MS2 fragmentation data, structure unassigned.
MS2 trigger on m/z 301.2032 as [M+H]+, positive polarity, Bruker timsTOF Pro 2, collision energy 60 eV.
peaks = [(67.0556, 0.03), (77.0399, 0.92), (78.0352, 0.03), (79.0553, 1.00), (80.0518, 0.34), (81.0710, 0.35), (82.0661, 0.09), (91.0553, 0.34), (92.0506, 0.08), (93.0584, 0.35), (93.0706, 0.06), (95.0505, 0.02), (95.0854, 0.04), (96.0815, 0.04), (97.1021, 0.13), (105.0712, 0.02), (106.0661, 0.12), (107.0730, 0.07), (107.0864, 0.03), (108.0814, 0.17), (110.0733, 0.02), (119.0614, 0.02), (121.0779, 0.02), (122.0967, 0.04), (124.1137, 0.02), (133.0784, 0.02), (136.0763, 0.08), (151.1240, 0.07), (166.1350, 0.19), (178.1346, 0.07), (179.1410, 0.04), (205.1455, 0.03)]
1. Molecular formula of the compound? C17H24N4O
2. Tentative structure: C1CCc2onc(Cn3cc(C4CCCCCC4)nn3)c2C1
